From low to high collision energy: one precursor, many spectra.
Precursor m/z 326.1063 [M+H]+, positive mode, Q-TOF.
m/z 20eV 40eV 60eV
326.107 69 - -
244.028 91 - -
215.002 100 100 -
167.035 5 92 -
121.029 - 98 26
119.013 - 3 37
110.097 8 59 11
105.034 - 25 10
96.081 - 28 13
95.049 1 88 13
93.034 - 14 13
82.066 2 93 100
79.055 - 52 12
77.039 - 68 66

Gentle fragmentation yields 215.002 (C8H7O5S+) as the main ion, while stronger fragmentation makes 82.066 (C5H8N+) the main ion.
1. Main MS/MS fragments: 244.028 C9H10NO5S+; 215.002 C8H7O5S+; 121.029 C7H5O2+; 119.013 C7H3O2+; 110.097 C7H12N+; 105.034 C7H5O+; 96.081 C6H10N+; 95.049 C6H7O+
2. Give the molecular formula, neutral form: C15H19NO5S
3. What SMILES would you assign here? C=CC1CCN(S(=O)(=O)c2ccc(C(=O)O)cc2OC)CC1
